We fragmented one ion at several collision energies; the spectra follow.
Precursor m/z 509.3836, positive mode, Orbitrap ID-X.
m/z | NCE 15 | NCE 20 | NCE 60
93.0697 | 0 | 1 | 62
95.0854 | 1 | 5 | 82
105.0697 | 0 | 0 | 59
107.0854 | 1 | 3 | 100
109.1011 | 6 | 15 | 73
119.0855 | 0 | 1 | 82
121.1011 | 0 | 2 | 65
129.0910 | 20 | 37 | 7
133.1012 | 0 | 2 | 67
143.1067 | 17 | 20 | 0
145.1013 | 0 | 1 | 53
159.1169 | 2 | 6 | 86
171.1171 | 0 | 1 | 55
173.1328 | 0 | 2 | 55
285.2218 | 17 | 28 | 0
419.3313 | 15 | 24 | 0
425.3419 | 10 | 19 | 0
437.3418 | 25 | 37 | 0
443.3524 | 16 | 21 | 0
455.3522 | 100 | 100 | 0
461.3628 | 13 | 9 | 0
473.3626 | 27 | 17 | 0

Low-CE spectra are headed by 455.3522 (C30H47O3+); high-CE spectra are headed by 107.0854 (C8H11+).
adduct: [M+H]+
fragments: 473.3626 C30H49O4+, 461.3628 C29H49O4+, 455.3522 C30H47O3+, 443.3524 C29H47O3+, 437.3418 C30H45O2+, 425.3419 C29H45O2+, 285.2218 C20H29O+, 173.1328 C13H17+
formula: C30H52O6
class: Lipids and lipid-like molecules > Prenol lipids > Triterpenoids
smiles: CC(C)(O)C(O)CCC(CO)C1CCC2(C)C3=C(CC(O)C12C)C1(C)CC(O)C(O)C(C)(C)C1CC3
name: Fasciculol C
